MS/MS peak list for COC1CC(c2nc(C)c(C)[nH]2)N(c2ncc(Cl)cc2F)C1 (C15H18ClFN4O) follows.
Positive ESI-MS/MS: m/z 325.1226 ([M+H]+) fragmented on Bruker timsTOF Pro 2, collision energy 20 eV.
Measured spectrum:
> 30 %: m/z 147.092 325.123 [C15H19ClFN4O+]
5–30 %: m/z 229.054 [C10H11ClFN2O+] 293.097 [C14H15ClFN4+] 97.076 [C5H9N2+] 203.039 [C8H9ClFN2O+] 135.092
≤ 5 %: m/z 197.028 [C9H7ClFN2+] 123.092
Ion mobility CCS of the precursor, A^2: 174.7
